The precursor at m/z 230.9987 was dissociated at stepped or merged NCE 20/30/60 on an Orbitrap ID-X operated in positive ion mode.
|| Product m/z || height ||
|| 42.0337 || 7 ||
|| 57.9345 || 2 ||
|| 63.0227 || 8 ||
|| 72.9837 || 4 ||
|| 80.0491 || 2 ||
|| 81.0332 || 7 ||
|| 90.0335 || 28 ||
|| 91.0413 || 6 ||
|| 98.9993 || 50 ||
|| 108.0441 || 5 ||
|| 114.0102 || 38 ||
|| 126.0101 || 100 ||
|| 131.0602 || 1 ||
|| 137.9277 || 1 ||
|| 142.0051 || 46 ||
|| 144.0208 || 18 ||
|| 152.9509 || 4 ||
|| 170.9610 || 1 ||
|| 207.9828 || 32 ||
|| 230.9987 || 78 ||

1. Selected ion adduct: [M+H]+
2. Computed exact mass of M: 229.9917
3. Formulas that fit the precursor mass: C8H7ClN2O2S (-1.1 ppm), C6H9ClFO4P (+1.4 ppm), C6H3FN4O3S (+1.9 ppm), C5H10O6S2 (-2.0 ppm), C6HClF2N6 (-2.2 ppm); 9 CHNOPSFCl formulas within 5 ppm
4. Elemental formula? C8H7ClN2O2S
5. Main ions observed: 126.0101 C6H5ClN+; 91.0413 C6H5N+; 90.0335 C6H4N+; 42.0337 C2H4N+
6. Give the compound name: diazoxide
7. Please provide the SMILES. CC1=NS(=O)(=O)c2cc(Cl)ccc2N1
